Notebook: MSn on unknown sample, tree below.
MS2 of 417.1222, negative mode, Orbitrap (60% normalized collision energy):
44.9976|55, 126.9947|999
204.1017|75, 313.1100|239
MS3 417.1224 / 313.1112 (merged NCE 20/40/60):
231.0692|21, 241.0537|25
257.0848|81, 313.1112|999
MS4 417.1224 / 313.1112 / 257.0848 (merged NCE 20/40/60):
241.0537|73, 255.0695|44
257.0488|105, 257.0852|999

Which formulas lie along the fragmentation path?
C21H22ClN2O5-, minus C3H4O4 gives C18H18ClN2O-, minus C3H4O gives C15H14ClN2-
{"adduct": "[M+HCOO]-", "formula": "C20H21ClN2O3", "smiles": "Cc1ccc(NC(=O)COc2ccc(Cl)cc2)cc1N1CCCCC1=O"}
